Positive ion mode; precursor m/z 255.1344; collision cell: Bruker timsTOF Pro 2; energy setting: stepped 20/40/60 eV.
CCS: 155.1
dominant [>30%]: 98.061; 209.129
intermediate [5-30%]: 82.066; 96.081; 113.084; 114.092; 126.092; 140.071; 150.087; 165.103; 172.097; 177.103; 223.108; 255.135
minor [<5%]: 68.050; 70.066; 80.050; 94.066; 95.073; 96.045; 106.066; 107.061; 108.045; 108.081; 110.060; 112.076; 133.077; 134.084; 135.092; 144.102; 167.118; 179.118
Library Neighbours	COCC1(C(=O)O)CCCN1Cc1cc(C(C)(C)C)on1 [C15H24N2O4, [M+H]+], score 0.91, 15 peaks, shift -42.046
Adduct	[M+H]+
Candidate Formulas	C12H18N2O4 (+1.8 ppm), C9H19FN2O5 (-2.7 ppm), C7H19ClN6O2 (+5.2 ppm), C10H15FN6O (-7.9 ppm); 15 CHNOPSFCl formulas within 10 ppm
Formula	C12H18N2O4
Neutral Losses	CH2O2 (formic acid (or H2O + CO)) to 209.129
Groups	carboxylic acid, methoxy, tertiary amine, pyrrolidine
Smiles	COCC1(C(=O)O)CCCN1Cc1cc(C)on1
